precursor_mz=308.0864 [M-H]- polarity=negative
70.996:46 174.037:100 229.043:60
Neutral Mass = 309.0936
Formula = C17H15N3OS
Precursor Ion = C17H14N3OS-
Smiles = Cc1csc(-c2ccc(CNC(=O)c3cccnc3)cc2)n1
Name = N-{[4-(4-METHYL-1,3-THIAZOL-2-YL)PHENYL]METHYL}PYRIDINE-3-CARBOXAMIDE
Instrument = Orbitrap ID-X
Collision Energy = 45% (normalized)
